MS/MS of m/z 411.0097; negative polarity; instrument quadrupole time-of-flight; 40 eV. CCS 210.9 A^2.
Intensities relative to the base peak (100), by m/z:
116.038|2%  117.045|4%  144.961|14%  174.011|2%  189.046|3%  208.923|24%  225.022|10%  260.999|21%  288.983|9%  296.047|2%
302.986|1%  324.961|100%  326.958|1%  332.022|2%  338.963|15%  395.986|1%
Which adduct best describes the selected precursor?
[M-H]-
Molecule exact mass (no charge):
412.0164
Formula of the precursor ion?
C16H13Cl2N4O3S-
Annotated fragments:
208.923 C6H3Cl2O2S-; 144.961 C6H3Cl2-; 117.045 C7H5N2-
Give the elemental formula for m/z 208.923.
C6H3Cl2O2S-
Identify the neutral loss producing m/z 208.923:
C10H10N4O
Top-ranked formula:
C16H14Cl2N4O3S
Rings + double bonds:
11
What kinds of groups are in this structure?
aniline nitrogen; sulfonamide; benzene ring; aryl chloride
Which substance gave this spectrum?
2,4-dichloro-N-{4-[5-(dimethylamino)-1,3,4-oxadiazol-2-yl]phenyl}benzene-1-sulfonamide
Deduced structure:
CN(C)c1nnc(-c2ccc(NS(=O)(=O)c3ccc(Cl)cc3Cl)cc2)o1
